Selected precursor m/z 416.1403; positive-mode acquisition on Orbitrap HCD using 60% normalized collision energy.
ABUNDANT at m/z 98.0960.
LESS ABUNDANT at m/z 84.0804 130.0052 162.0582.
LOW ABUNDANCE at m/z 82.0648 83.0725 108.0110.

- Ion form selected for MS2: [M+H]+
- Which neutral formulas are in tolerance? C18H26ClN3O4S (-0.6 ppm), C25H22NO3P (-1.7 ppm), C11H23ClFN9O3S (+3.2 ppm), C16H31ClNO5PS (-4.5 ppm); 88 CHNOPSFCl formulas within 5 ppm
- Identify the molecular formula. C18H26ClN3O4S
- Which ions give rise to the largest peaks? 162.0582 C6H12NO2S+; 130.0052 C5H5ClNO+; 108.0110 C2H6NO2S+; 98.0960 C6H12N+; 84.0804 C5H10N+
- Inferred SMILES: CS(=O)(=O)N1CCC(C(=O)N2CCC(COc3ccncc3Cl)CC2)CC1
